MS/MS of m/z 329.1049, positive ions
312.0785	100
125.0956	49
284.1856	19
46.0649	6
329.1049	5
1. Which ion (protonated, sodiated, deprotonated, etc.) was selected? [M+H]+
2. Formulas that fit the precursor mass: C18H17ClN2O2 (-0.7 ppm), C14H18FN2O4P (-3.7 ppm), C19H12N4O2 (+4.9 ppm); 32 CHNOPSFCl formulas within 5 ppm
3. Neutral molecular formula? C18H17ClN2O2
4. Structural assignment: Cc1ccc(NC(=O)C2CC2c2ccc(Cl)cc2)cc1C(N)=O
5. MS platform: Orbitrap ID-X
6. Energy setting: 15% (normalized)
